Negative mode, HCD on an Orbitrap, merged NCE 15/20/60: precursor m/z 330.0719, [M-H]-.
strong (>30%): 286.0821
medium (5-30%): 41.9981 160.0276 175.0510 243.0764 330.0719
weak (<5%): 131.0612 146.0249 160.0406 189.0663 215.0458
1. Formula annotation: C15H13N3O6
2. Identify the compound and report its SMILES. O=C(O)CNc1cccc2c1C(=O)N(C1CCC(=O)NC1=O)C2=O
3. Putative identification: Thalidomide-NH-CH2-COOH
